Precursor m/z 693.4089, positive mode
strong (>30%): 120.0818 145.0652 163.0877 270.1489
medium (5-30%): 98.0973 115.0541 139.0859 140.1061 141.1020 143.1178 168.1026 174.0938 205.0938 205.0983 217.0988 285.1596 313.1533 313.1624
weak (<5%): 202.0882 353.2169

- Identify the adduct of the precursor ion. [2M+H]+
- What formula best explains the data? C18H26N4O3
- Which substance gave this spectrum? 3-(carbamoylamino)-N-(carbamoylmethyl)-N-cyclopentyl-3-(3-methylphenyl)propanamide
- Structural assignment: Cc1cccc(C(CC(=O)N(CC(N)=O)C2CCCC2)NC(N)=O)c1
- Instrument: Bruker timsTOF Pro 2
- Which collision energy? 60 eV
- CCS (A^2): 261.1
